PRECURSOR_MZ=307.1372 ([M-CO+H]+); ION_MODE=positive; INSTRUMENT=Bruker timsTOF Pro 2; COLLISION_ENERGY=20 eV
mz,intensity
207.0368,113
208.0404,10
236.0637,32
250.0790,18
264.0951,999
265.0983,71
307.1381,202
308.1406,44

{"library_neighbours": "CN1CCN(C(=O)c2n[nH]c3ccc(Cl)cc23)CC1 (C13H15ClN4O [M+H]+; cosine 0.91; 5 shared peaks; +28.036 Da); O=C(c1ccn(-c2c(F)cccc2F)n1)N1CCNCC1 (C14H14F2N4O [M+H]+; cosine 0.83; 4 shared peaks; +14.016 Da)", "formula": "C16H16F2N4O2", "fragments": "264.0951 C13H12F2N3O+, 236.0637 C11H8F2N3O+, 207.0368 C10H5F2N2O+", "smiles": "CC1C(=O)NCCCN1C(=O)c1ccn(-c2cc(F)cc(F)c2)n1"}
